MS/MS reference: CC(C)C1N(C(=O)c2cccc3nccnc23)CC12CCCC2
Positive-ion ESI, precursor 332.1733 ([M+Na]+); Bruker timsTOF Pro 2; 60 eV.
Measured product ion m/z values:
105.071 | 29 <C8H9+>
109.042 | 27
109.052 | 100 <C6H7NO+>
135.081 | 11 <C9H11O+>
195.102 | 3
330.157 | 8
